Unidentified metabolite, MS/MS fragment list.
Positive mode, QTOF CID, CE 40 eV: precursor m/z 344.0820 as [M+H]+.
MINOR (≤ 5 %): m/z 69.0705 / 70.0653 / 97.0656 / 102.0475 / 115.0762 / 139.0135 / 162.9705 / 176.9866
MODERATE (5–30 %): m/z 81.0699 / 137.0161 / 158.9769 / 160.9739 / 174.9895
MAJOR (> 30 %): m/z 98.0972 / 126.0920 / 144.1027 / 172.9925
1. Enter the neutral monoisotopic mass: 343.0742
2. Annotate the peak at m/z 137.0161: C8H6Cl+
3. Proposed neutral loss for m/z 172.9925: C8H13NO3
4. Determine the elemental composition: C16H19Cl2NO3
5. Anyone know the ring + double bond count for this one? 7
6. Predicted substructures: carboxylic acid, amide, benzene ring, piperidine, aryl chloride
7. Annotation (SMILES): CC1CCC(C(=O)O)CN1C(=O)CCc1ccc(Cl)c(Cl)c1
